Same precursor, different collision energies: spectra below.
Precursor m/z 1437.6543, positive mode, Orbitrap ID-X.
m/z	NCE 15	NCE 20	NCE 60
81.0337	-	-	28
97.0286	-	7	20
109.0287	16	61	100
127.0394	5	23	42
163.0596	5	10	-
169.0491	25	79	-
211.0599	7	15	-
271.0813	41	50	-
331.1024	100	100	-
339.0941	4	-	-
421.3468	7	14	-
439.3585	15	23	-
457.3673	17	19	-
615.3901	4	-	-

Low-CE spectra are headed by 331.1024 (C14H19O9+); high-CE spectra are headed by 109.0287 (C6H5O2+).
Precursor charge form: [M+H]+
Based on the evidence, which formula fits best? C67H104O33
Which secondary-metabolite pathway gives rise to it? Terpenoids > Triterpenoids
Which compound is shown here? soyasaponin Ab
Identify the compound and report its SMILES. C12(C)CCC(OC3OC(C(=O)O)C(O)C(O)C3OC3OC(CO)C(O)C(O)C3OC3OC(CO)C(O)C(O)C3O)C(C)(CO)C1CCC1(C)C2CC=C2C3CC(C)(C)C(O)C(OC4OCC(O)C(OC5OC(COC(C)=O)C(OC(C)=O)C(OC(C)=O)C5OC(C)=O)C4O)C3(C)CCC21C
